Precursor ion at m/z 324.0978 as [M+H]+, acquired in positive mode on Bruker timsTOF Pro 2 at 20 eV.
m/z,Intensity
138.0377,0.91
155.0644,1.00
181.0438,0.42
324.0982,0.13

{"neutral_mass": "323.0904", "formula": "C15H15F2N3OS", "groups": "urea, benzene ring, thiazole, aryl fluoride", "smiles": "c1(F)ccc(F)c(CNC(=O)NCc2csc(C3CC3)n2)c1", "name": "3-[(2-cyclopropyl-1,3-thiazol-4-yl)methyl]-1-[(2,5-difluorophenyl)methyl]urea"}
